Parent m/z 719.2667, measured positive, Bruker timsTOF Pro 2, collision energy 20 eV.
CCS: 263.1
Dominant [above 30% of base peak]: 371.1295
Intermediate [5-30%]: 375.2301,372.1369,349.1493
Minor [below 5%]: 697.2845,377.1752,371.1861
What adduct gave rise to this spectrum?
[2M+Na]+
What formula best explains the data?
C17H18F2N4O2
